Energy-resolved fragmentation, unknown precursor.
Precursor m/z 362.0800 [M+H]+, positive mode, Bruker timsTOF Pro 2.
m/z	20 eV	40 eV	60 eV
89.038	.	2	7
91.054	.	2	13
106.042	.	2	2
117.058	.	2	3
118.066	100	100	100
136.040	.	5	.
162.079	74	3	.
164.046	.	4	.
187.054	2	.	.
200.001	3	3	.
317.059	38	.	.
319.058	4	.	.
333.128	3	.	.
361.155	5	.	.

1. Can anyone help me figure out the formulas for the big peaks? 317.059 C15H13N2O4S+; 162.079 C9H10N2O+; 118.066 C8H8N+; 91.054 C7H7+
2. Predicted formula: C16H15N3O5S
3. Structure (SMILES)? c1ccc2c(c1)CC(C(N)=O)N2S(=O)(=O)c1ccc(C)c([N+](=O)[O-])c1
